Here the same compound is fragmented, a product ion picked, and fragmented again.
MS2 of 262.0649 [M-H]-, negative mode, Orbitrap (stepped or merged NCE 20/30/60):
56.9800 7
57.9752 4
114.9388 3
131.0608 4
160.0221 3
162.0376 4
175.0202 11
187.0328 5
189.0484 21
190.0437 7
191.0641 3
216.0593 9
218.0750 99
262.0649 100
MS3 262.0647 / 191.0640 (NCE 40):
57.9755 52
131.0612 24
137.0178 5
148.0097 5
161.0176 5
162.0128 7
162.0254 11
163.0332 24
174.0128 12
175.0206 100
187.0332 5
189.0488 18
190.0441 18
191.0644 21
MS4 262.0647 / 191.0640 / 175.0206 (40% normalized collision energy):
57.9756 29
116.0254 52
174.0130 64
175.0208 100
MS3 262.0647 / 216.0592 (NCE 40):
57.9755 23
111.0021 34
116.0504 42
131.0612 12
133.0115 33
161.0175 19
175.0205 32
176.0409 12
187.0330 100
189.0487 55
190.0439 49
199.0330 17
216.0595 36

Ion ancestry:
C12H12N3O2S-, minus C2HNO2 gives C10H11N2S-
C12H12N3O2S-, minus CH2O2 gives C11H10N3S-
Top-ranked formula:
C12H13N3O2S
Inferred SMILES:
O=C(O)CNc1ncnc2sc3c(c12)CCCC3
